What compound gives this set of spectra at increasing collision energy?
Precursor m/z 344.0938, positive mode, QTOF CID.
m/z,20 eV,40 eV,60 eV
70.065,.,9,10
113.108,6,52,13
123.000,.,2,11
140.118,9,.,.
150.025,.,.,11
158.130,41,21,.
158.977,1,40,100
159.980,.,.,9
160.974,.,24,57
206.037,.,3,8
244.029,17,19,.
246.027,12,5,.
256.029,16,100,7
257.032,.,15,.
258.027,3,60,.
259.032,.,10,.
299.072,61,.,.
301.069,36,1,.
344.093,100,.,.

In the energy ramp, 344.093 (C15H20Cl2N3O2+) starts as the base peak and 158.977 (C7H5Cl2+) ends as it.
What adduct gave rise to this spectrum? [M+H]+
Major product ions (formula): 299.072 C14H17Cl2N2O+, 256.029 C12H12Cl2NO+, 244.029 C11H12Cl2NO+, 158.977 C7H5Cl2+, 158.130 C7H16N3O+, 123.000 C7H4Cl+, 113.108 C6H13N2+, 70.065 C4H8N+
Write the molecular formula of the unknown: C15H19Cl2N3O2
Assigned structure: NC(=O)CN1CCCN(C(=O)Cc2ccc(Cl)c(Cl)c2)CC1
